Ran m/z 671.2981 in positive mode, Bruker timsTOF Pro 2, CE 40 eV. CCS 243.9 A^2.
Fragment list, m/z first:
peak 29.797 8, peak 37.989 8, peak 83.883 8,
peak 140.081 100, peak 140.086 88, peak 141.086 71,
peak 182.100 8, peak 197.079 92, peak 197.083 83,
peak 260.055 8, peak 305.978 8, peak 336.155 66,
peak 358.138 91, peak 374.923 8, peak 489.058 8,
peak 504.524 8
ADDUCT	[2M+H]+
FORMULA	C17H19F2N3O2
SMILES	[nH]1nc(CC(=O)NC2(c3ccc(F)cc3F)CCOCC2)cc1C
